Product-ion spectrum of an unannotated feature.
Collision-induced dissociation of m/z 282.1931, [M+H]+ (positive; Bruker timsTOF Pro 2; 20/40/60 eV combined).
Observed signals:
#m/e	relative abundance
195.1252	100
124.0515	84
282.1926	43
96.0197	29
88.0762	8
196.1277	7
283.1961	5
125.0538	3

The [M+H]+ assignment implies a neutral mass of 282.1931 - 1.0073 = 281.1858 Da.
Within 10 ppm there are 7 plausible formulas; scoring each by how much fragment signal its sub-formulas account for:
C10H24FN5O3 -1.8 ppm, 83%
C13H23N5O2 +2.3 ppm, 94%
C11H28N3O3P -3.6 ppm, 82%
C12H28ClN3O2 -4.2 ppm, 82%
C8H24ClN9 +5.3 ppm, 94%
Fragment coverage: C13H23N5O2 equals C8H24ClN9. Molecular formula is C13H23N5O2 (+2.3 ppm, RDBE 5).
Product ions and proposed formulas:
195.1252 C9H15N4O+, loss of morpholine (C4H9NO)
124.0515 C5H6N3O+, loss of C8H18N2O
96.0197 C3H2N3O+, loss of C10H22N2O
88.0762 C4H10NO+, loss of C9H14N4O
Observed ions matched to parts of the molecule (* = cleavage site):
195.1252 *C(C)(C)CNC(=O)c1cnn(CC)n1
124.0515 *C(=O)c1cnn(CC)n1
96.0197 *C(=O)c1cnn(*)n1
88.0762 *N1CCOCC1
What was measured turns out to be CCn1ncc(C(=O)NCC(C)(C)N2CCOCC2)n1, i.e. C13H23N5O2.
